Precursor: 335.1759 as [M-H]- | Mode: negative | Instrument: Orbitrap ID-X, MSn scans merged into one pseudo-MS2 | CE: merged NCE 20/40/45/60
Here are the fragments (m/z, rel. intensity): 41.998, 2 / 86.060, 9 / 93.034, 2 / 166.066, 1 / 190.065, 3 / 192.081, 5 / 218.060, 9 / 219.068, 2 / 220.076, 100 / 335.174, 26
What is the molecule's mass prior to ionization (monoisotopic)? 336.1838
Formula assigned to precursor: C21H23N2O2-
MS2 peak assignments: 220.076 C15H10NO-, 218.060 C15H8NO-, 192.081 C14H10N-, 86.060 C4H8NO-
Note: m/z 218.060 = C15H8NO-
Precursor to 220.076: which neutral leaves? C6H13NO
Notable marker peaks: 41.998 = cyanate
Assigned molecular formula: C21H24N2O2
Total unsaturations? 11
What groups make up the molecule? amide, methoxy, benzene ring, indole
Resolved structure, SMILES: COc1ccc(C(CNC(=O)C(C)C)c2c[nH]c3ccccc23)cc1
Which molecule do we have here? N-[2-(1H-indol-3-yl)-2-(4-methoxyphenyl)ethyl]-2-methylpropanamide
